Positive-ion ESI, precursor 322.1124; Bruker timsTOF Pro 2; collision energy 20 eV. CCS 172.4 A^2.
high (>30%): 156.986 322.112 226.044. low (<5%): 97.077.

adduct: [M+H]+
formula: C16H17ClFN3O
fragments: 226.044 C11H10ClFNO+, 156.986 C7H3ClFO+
name: 4-[1-(2-chloro-4-fluorobenzoyl)pyrrolidin-2-yl]-3,5-dimethyl-1H-pyrazole
smiles: Cc1n[nH]c(C)c1C1CCCN1C(=O)c1ccc(F)cc1Cl
